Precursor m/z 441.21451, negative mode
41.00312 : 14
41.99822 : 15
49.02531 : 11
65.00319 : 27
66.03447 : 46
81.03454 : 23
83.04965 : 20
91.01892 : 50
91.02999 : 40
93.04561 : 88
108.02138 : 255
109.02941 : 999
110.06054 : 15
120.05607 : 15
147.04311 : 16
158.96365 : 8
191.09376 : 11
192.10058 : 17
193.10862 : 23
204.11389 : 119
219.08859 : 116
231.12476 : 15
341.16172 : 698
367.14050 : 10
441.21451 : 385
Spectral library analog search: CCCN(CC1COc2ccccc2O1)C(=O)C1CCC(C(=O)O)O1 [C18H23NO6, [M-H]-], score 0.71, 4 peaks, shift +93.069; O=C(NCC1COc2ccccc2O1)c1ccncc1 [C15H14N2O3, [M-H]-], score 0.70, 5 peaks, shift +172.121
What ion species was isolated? [M-H]-
Assigned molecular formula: C23H30N4O5
Give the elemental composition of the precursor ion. C23H29N4O5-
Enter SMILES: CC(C)(C)OC(=O)N1CCCC(C(=O)Nc2cnn(CC3COc4ccccc4O3)c2)C1
Which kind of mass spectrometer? Orbitrap ID-X, MSn scans merged into one pseudo-MS2
Which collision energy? stepped or merged NCE 20/40/45/60
